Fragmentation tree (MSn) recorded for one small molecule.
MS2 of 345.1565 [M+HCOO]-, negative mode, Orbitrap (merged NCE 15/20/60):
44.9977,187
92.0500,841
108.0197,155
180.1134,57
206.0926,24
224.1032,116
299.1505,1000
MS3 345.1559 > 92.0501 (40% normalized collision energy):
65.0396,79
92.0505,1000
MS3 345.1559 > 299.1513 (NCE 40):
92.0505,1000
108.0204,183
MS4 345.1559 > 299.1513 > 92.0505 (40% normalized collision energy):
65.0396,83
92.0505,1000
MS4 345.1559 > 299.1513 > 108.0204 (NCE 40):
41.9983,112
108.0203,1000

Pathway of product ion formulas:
C17H21N4O4- -(C11H15N3O4)-> C6H6N-
C17H21N4O4- -(CH2O2)-> C16H19N4O2- -(C10H13N3O2)-> C6H6N-
C17H21N4O4- -(CH2O2)-> C16H19N4O2- -(C12H17NO)-> C4H2N3O-
1. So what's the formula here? C16H20N4O2
2. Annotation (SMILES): O=C(Nc1ccccc1)Nc1cnn(CC2CCOCC2)c1
